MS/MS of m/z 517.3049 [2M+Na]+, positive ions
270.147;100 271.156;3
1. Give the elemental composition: C15H21NO2
2. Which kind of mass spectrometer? Bruker timsTOF Pro 2
3. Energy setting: 40 eV
4. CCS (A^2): 226.3
